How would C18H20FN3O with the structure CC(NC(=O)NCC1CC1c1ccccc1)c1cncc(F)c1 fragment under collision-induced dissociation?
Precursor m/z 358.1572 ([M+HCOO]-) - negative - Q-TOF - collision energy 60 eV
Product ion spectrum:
mid-size peaks | 76.019 [C5H2N-]	150.023 [C7H3FN2O-]
big peaks | 96.025 [C5H3FN-]
Ion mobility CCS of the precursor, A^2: 187.8
